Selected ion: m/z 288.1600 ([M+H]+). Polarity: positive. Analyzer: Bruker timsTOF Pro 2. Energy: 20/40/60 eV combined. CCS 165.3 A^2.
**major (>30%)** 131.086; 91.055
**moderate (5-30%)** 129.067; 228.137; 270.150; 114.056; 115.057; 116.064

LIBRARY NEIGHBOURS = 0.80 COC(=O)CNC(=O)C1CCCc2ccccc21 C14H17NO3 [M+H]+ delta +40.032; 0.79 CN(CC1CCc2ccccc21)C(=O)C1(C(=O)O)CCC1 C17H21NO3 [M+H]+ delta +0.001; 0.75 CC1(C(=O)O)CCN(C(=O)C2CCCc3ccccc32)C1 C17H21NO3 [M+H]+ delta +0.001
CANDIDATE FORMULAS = C9H23ClFN5O2 (+1.0 ppm), C14H22FNO4 (-2.0 ppm), C17H21NO3 (+2.0 ppm), C15H23F2NS (+2.8 ppm), C12H21F4NO2 (+6.6 ppm); 16 CHNOPSFCl formulas within 10 ppm
FORMULA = C17H21NO3
FRAGMENTS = 270.150 C17H20NO2+; 131.086 C10H11+; 116.064 C9H8+; 115.057 C9H7+; 114.056 C5H8NO2+; 91.055 C7H7+
RDBE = 8
SMILES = Cc1cccc(C2(C(=O)N3CCCC3CC(=O)O)CC2)c1
